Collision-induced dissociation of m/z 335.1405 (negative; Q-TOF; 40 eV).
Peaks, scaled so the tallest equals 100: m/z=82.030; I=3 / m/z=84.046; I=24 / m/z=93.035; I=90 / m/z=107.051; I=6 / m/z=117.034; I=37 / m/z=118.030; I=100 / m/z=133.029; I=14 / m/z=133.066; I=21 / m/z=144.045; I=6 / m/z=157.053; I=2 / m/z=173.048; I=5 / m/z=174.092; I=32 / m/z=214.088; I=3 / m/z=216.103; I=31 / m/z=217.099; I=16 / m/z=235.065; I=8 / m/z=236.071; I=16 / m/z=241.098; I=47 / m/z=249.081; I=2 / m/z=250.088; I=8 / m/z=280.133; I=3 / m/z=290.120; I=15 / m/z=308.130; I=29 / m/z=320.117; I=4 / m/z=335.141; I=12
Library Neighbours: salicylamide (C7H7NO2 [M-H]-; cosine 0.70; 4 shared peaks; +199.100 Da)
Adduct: [M-H]-
Neutral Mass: 336.1474
Candidate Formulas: C13H20N8OS (-0.9 ppm), C20H20N2O3 (+1.1 ppm), C7H23Cl2FN10 (+2.8 ppm), C13H25FN4OS2 (+7.1 ppm), C14H25ClN2O5 (+7.7 ppm); 53 CHNOPSFCl formulas within 10 ppm
Formula: C20H20N2O3
Smiles: O=C(NC1COc2ccccc21)c1cccc(CN2CCCC2=O)c1
